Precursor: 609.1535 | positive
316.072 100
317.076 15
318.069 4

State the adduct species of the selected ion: [2M+Na]+. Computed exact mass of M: 293.0819. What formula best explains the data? C15H16ClNO3. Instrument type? Bruker timsTOF Pro 2. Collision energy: 20 eV. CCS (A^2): 244.3.
